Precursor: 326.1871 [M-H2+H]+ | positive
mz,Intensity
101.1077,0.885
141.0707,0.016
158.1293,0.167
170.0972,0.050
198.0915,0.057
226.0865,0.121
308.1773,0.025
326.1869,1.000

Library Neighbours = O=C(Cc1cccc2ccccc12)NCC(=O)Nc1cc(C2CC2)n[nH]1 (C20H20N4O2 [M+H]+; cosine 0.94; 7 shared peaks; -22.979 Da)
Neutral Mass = 327.1947
Formula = C19H25N3O2
Precursor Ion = C19H24N3O2+
Fragments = 198.0915 C13H12NO+; 170.0972 C12H12N+; 101.1077 C5H13N2+
Smiles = Cc1c(NC2CCN(C(=O)c3ccoc3)CC2)cccc1N(C)C
Instrument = Bruker timsTOF Pro 2
Collision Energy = 20 eV
Ccs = 170.3
